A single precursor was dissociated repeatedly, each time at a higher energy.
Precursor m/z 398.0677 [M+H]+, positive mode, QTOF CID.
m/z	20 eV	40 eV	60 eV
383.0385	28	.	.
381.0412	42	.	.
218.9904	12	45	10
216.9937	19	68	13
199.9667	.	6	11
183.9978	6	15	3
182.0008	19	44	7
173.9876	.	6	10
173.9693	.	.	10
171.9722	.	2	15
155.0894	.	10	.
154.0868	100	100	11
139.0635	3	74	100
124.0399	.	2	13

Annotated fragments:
381.0412 C17H15Cl2N2O4+, 216.9937 C8H7Cl2N2O+, 199.9667 C8H4Cl2NO+, 171.9722 C7H4Cl2N+, 154.0868 C8H12NO2+
Best-fit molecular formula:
C17H17Cl2N3O4
SMILES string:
COc1ccc(OC)c(NC(=O)CNc2cc(C(N)=O)c(Cl)cc2Cl)c1
